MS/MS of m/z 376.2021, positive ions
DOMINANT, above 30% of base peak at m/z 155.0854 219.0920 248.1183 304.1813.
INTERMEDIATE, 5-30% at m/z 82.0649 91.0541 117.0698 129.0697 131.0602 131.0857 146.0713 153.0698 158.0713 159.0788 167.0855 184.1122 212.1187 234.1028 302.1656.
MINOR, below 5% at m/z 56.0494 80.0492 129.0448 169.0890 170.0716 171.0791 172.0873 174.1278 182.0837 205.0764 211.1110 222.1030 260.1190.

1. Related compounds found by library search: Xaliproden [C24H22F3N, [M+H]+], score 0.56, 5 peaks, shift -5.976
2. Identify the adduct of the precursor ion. [M+H]+
3. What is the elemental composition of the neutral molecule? C23H25N3O2
4. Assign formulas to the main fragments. 304.1813 C20H22N3+, 302.1656 C20H20N3+, 212.1187 C13H14N3+, 158.0713 C9H8N3+, 155.0854 C12H11+, 131.0602 C8H7N2+, 91.0541 C7H7+, 82.0649 C5H8N+
5. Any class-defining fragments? 91.0541 = benzyl/tropylium
6. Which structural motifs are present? ester; benzene ring; piperidine; pyrimidine
7. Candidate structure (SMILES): CCOC(=O)c1nc(N2CCC(Cc3ccccc3)CC2)c2ccccc2n1
8. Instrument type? Orbitrap ID-X
9. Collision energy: NCE 60%
